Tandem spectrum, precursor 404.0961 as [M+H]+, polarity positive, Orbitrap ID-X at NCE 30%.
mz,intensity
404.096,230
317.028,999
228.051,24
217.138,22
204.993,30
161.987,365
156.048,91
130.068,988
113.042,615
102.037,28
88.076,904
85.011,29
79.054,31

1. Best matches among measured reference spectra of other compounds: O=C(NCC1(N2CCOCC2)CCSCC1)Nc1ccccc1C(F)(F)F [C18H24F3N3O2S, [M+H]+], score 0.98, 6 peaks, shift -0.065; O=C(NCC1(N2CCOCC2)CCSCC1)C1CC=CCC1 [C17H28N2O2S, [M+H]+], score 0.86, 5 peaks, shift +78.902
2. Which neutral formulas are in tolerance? C17H23Cl2N3O2S (+0.1 ppm), C12H20ClF2N5O4S (-1.1 ppm), C21H14FN5OS (-3.7 ppm); 95 CHNOPSFCl formulas within 5 ppm
3. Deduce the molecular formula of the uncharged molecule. C17H23Cl2N3O2S
4. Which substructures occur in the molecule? tertiary amine, urea, thioether, benzene ring, morpholine, aryl chloride
5. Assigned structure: O=C(NCC1(N2CCOCC2)CCSCC1)Nc1ccc(Cl)c(Cl)c1
